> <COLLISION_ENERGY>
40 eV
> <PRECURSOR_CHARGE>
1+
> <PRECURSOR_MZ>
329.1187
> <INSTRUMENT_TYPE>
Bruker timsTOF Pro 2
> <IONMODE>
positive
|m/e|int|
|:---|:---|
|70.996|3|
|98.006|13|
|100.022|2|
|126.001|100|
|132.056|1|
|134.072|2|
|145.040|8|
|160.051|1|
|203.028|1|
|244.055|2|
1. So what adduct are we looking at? [M+H]+
2. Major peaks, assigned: 126.001 C5H4NOS+, 98.006 C4H4NS+
3. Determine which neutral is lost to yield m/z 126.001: C10H13N5
4. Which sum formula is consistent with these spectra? C15H16N6OS
5. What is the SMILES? Cc1ncsc1C(=O)Nc1ccccc1-c1nnnn1C(C)C
